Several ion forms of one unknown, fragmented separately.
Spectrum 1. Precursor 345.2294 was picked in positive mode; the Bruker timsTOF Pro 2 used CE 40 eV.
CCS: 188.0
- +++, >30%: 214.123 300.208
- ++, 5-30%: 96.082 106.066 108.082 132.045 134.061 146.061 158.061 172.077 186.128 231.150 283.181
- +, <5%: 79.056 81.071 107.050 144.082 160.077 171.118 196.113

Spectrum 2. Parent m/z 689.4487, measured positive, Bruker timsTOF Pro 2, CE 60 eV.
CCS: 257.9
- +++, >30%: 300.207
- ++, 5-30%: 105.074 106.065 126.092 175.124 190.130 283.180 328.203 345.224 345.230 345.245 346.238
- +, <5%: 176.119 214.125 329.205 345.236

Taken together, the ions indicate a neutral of 344.2221 from 345.2294 as [M+H]+; 344.2207 from 689.4487 as [2M+H]+.
Best-fit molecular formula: C19H28N4O2
Major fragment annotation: from the [2M+H]+ precursor, 345.230 C19H29N4O2+; 300.207 C18H26N3O+; 283.180 C18H23N2O+; 175.124 C11H15N2+; 106.065 C7H8N+
Deduced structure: NC(=O)C1CCCN1Cc1cccc(NC(=O)C2CCCC(N)C2)c1
